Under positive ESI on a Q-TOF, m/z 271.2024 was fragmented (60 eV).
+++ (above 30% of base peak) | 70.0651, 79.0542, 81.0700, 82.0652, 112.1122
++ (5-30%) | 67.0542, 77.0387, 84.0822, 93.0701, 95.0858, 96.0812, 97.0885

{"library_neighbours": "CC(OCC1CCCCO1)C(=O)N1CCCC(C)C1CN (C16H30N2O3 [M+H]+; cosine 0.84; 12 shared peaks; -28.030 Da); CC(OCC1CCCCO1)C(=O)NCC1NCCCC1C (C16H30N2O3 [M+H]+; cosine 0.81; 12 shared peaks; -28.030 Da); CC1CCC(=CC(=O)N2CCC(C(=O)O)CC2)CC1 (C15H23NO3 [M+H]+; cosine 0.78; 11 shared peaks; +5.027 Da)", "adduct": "[M+H]+", "formula": "C14H26N2O3", "fragments": "112.1122 C7H14N+; 82.0652 C5H8N+; 81.0700 C6H9+; 79.0542 C6H7+; 70.0651 C4H8N+", "smiles": "CC(C)(O)CN(C(=O)NC1CCCOCC1)C1CC1"}
